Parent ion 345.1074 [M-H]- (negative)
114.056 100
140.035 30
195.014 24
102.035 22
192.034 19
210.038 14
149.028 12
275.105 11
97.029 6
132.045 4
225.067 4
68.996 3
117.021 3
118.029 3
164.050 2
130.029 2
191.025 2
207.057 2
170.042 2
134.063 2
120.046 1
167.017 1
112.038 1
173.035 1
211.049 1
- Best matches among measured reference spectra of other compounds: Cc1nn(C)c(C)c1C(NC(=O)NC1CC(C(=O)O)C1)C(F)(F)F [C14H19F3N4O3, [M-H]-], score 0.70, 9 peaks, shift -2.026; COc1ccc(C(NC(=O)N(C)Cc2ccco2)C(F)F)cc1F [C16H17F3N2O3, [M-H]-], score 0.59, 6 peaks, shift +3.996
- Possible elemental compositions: C15H17F3N2O4 (+1.8 ppm), C12H25Cl2FN4S (-4.1 ppm), C9H20ClFN6O5 (-6.1 ppm), C13H25F2O4PS (-9.4 ppm); 89 CHNOPSFCl formulas within 10 ppm
- Molecular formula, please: C15H17F3N2O4
- Exercise: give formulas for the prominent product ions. 275.105 C14H15N2O4-; 225.067 C13H9N2O2-; 210.038 C7H7F3NO3-; 195.014 C9H3F2NO2-; 140.035 C6H6NO3-; 132.045 C8H6NO-; 114.056 C5H8NO2-; 97.029 C5H5O2-
- Tentative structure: OC(=O)C1CC(NC(=O)NC(c2ccc(OC)cc2)C(F)(F)F)C1
- Instrument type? Bruker timsTOF Pro 2
- CE: 40 eV
- Collision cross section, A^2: 176.9
